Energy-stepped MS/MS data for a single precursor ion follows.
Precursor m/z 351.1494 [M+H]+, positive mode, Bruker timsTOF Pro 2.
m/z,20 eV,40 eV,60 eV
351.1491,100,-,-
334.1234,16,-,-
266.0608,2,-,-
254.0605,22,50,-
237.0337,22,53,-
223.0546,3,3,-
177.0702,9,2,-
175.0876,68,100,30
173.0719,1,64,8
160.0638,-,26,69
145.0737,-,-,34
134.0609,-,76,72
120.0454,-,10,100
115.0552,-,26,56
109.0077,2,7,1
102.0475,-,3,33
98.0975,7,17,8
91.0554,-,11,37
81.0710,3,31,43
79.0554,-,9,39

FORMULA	C16H22N4O3S
SMILES	COc1ccccc1-n1cc(S(=O)(=O)NC2CCCC2CN)cn1
